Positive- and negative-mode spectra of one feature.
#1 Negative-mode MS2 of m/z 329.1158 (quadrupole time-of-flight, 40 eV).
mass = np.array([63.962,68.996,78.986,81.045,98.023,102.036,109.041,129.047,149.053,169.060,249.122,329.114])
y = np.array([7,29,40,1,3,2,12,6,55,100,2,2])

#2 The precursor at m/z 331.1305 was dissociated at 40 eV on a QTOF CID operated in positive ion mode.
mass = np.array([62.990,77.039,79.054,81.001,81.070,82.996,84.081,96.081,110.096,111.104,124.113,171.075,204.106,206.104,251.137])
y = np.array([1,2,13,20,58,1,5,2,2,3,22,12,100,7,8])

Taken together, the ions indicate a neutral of 330.1231 from 329.1158 as [M-H]-, 330.1232 from 331.1305 as [M+H]+.
Which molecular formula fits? C12H21F3N2O3S. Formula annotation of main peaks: from the [M-H]- precursor, 169.060 C5H8F3N2O-, 149.053 C5H7F2N2O-, 78.986 CH3O2S-, 68.996 CF3-, 63.962 O2S-. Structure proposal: CN(CC(=O)NCC(F)(F)F)C1CCCCC1S(C)(=O)=O.
